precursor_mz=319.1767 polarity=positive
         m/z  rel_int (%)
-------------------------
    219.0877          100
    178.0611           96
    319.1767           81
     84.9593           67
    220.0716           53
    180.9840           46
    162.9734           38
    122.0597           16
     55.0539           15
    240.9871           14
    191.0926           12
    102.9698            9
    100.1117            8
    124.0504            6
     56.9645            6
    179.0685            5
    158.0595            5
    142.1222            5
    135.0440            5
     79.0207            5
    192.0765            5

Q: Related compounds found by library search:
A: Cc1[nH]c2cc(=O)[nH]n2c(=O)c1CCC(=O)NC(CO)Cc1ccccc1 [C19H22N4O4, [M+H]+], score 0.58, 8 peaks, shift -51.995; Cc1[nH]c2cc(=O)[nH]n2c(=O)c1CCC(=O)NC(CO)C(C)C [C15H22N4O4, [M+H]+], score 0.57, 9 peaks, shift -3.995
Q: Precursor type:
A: [M+H-H2O]+
Q: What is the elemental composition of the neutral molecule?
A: C16H24N4O4
Q: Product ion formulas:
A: 220.0716 C10H10N3O3+; 219.0877 C10H11N4O2+; 178.0611 C8H8N3O2+
Q: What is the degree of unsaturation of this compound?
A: 7
Q: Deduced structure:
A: CCC(C)C(CO)NC(=O)CCc1c(C)[nH]c2cc(=O)[nH]n2c1=O
Q: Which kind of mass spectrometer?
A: Orbitrap ID-X
Q: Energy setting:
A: merged NCE 20/30/60
